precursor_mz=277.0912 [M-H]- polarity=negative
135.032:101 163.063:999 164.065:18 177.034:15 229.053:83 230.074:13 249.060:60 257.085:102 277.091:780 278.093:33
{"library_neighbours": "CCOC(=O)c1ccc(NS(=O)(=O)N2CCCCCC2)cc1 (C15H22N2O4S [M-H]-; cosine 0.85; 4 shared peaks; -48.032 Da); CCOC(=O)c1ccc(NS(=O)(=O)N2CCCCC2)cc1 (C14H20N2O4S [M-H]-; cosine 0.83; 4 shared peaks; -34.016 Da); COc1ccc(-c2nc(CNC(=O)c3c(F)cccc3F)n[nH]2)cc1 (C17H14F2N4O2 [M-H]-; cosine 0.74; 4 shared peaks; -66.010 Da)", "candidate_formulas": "C13H12F2N4O (+2.0 ppm), C11H17F2N2O2P (-3.9 ppm), C7H15ClN8O2 (-7.8 ppm), C12H22O3S2 (-9.2 ppm); 26 CHNOPSFCl formulas within 10 ppm", "formula": "C13H12F2N4O", "precursor_ion": "C13H11F2N4O-", "smiles": "O=C(Nc1n[nH]c(C2CCC2)n1)c1cc(F)ccc1F", "instrument": "Bruker timsTOF Pro 2", "collision_energy": "20 eV", "ccs": "164.6"}
